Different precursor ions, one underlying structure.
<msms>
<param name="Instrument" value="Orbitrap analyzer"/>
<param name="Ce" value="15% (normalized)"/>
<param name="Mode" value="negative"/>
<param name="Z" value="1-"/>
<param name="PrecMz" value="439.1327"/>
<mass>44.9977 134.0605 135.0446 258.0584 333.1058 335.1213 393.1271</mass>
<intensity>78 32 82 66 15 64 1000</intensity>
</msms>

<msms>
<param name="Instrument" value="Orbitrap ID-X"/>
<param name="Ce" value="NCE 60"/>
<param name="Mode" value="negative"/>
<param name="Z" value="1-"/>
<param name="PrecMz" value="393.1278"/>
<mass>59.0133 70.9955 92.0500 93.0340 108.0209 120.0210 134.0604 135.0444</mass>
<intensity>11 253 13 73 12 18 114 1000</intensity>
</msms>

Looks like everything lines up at 394.1345 from 439.1327 as [M+HCOO]-, 394.1351 from 393.1278 as [M-H]- neutral.
FORMULA	C22H22N2O3S
FRAGMENTS	from the [M-H]- precursor, 134.0604 C8H8NO-; 93.0340 C6H5O-
SMILES	CC(=O)c1ccc(OCC(=O)NCc2sc(-c3ccccc3C)nc2C)cc1
